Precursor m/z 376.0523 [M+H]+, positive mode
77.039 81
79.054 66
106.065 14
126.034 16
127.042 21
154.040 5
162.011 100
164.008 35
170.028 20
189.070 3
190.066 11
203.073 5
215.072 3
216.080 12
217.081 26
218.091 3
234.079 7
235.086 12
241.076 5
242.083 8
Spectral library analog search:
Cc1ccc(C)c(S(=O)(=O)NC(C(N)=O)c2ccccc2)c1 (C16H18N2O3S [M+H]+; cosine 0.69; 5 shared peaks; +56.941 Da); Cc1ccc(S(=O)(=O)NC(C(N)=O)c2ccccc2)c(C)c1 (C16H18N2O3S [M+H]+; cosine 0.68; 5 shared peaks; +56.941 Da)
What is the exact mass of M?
375.0444
Formulas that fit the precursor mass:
C17H14ClN3O3S (+1.6 ppm), C10H17NO12S (-5.7 ppm), C10H14ClF3N5O3P (-6.6 ppm), C13H18N3O4PS2 (-7.0 ppm), C13H10N7O5P (-8.2 ppm); 166 CHNOPSFCl formulas within 10 ppm
Composition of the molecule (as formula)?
C17H14ClN3O3S
Elemental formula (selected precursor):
C17H15ClN3O3S+
Tentative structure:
NS(=O)(=O)c1cccc(CNC(=O)c2cc(Cl)c3ccccc3n2)c1
MS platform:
Bruker timsTOF Pro 2
CE:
60 eV
Collision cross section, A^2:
186.3
